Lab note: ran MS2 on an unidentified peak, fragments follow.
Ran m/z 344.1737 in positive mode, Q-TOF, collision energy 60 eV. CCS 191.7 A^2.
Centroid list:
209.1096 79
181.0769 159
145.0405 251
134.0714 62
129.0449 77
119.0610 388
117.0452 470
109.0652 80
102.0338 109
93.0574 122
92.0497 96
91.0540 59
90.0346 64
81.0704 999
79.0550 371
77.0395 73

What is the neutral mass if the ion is [M+H]+? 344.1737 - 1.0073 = 343.1664 Da.
43 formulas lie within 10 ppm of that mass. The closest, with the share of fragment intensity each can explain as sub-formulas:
C15H18FN9 -1.4 ppm, 100%
C17H21N5O3 +5.8 ppm, 100%
C22H21N3O -5.9 ppm, 100%
Tied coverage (C17H21N5O3 / C15H18FN9). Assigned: C17H21N5O3 | +5.8 ppm | RDBE 10
Candidate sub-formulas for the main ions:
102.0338 C7H4N+, loss of C10H18N4O3
93.0574 C6H7N+, loss of C11H15N4O3
92.0497 C6H6N+, loss of C11H16N4O3
81.0704 C6H9+, loss of C11H13N5O3
79.0550 C6H7+, loss of C11H15N5O3
Correct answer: n1nnc(-c2cccc(NC(=O)C3CCC(C(=O)O)CC3)c2)n1CC with formula C17H21N5O3
Note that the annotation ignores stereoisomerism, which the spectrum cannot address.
